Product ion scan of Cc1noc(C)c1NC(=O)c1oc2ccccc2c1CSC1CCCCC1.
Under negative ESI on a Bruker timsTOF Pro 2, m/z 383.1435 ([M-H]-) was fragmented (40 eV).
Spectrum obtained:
- Dominant [above 30% of base peak]: 226.050	184.040	115.059
- Intermediate [5-30%]: 267.076	198.056	113.043
- Minor [below 5%]: 258.022	232.020	225.066	216.012	198.031	183.031	163.022
CCS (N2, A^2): 192.3
